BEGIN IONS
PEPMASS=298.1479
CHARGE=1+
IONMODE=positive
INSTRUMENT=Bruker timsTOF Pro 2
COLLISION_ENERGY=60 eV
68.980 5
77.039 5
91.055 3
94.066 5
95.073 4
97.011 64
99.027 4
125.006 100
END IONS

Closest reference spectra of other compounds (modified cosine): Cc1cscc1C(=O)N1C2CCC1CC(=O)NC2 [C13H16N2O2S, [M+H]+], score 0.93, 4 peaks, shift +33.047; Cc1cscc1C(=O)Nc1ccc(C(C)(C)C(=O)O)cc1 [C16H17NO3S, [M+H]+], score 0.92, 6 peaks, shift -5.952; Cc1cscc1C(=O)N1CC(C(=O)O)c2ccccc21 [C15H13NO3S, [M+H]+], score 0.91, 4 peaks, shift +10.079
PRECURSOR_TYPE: [M+H]+
Give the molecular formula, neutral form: C15H23NO3S
Note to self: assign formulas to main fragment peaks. 125.006 C6H5OS+; 97.011 C5H5S+; 94.066 C6H8N+
Unsaturation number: 5
SMILES: CCOC1CC(CO)(NC(=O)c2cscc2C)C1(C)C
What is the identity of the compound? N-[3-ethoxy-1-(hydroxymethyl)-2,2-dimethylcyclobutyl]-4-methylthiophene-3-carboxamide
